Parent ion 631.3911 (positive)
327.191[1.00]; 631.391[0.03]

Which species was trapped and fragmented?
[2M+Na]+
Neutral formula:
C15H24N6O
Proposed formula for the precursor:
C30H48N12NaO2+
Label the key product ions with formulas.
327.191 C15H24N6NaO+
Instrument:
Bruker timsTOF Pro 2
Energy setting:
20/40/60 eV combined
Collision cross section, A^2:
268.9
